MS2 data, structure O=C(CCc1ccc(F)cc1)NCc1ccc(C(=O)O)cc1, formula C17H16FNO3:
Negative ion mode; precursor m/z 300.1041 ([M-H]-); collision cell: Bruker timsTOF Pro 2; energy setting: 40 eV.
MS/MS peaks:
166.067  100 "C9H9FNO-",
149.041  46 "C9H6FO-",
121.046  39 "C8H6F-",
77.040  10 "C6H5-",
95.030  9 "C6H4F-",
160.076  3 "C10H10NO-",
132.047  3,
109.045  2 "C7H6F-"
Ion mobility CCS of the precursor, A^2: 183.3
